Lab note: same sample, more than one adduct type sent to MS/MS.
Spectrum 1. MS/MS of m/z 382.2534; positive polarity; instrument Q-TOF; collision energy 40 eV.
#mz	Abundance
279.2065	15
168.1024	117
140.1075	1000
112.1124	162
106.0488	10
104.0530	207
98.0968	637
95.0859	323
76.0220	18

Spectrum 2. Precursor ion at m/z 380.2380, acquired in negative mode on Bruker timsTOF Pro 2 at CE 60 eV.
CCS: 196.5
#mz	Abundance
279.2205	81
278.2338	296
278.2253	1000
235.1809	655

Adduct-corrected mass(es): 381.2461 from 382.2534 as [M+H]+, 381.2453 from 380.2380 as [M-H]-.
Predicted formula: C20H35N3O2S. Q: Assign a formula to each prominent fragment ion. from the [M+H]+ precursor, 140.1075 C8H14NO+; 112.1124 C7H14N+; 104.0530 C4H10NS+; 98.0968 C6H12N+; 95.0859 C7H11+. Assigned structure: CC(=O)NC1(C(=O)NCC2(N3CCSCC3)CCCCC2)CCCCC1.
